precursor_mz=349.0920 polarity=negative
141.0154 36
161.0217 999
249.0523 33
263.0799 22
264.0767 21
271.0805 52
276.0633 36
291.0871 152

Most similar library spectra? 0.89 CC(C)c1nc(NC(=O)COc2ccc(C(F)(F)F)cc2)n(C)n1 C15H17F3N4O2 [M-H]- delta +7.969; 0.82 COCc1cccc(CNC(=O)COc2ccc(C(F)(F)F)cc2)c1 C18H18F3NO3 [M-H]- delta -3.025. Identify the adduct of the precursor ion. [M-H]-. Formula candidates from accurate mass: C16H13F3N4O2 (+0.6 ppm), C10H19Cl2F3N6 (-2.2 ppm), C15H18ClF3N2O2 (-4.6 ppm), C18H22O3S2 (-5.0 ppm), C22H11FN4 (+7.1 ppm); 108 CHNOPSFCl formulas within 10 ppm. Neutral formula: C16H13F3N4O2. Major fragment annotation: 291.0871 C14H10F3N4-; 271.0805 C14H9F2N4-; 161.0217 C7H4F3O-. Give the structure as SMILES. Cc1n[nH]c2ncc(NC(=O)COc3ccc(C(F)(F)F)cc3)cc12. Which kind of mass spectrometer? Bruker timsTOF Pro 2. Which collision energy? 40 eV. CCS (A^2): 181.8.
